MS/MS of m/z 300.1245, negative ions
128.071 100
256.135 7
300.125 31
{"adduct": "[M-H]-", "neutral_mass": "301.1314", "candidate_formulas": "C17H19NO4 (+1.2 ppm), C15H21F2NOS (+1.9 ppm), C11H20N5O3P (+4.7 ppm), C10H24FN3O2S2 (+7.9 ppm); 32 CHNOPSFCl formulas within 10 ppm", "formula": "C17H19NO4", "neutral_losses": "CO2 (carbon dioxide) to 256.135", "groups": "carboxylic acid, amide, benzene ring, furan", "smiles": "Cc1ccc2occ(CC(=O)NC(CC3CC3)C(=O)O)c2c1", "instrument": "Bruker timsTOF Pro 2", "collision_energy": "20 eV", "ccs": "177.1"}
